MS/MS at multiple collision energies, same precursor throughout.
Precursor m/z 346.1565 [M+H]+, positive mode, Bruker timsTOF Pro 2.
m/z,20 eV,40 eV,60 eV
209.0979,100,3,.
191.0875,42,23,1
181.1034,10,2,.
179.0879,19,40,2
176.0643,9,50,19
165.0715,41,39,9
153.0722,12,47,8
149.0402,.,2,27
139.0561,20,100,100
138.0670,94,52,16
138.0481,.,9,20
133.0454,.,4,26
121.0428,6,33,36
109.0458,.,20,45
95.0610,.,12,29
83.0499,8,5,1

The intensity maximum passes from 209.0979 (C12H14FO2+) at low energy to 139.0561 (C8H8FO+) at high energy.
Question: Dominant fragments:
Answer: 209.0979 C12H14FO2+, 191.0875 C12H12FO+, 179.0879 C11H12FO+, 165.0715 C10H10FO+, 153.0722 C9H10FO+, 149.0402 C9H6FO+, 139.0561 C8H8FO+, 133.0454 C9H6F+
Question: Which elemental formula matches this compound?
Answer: C18H20FN3O3
Question: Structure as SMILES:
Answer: COc1cccc(C2(NC(=O)c3ccc(C)nn3)CCOCC2)c1F
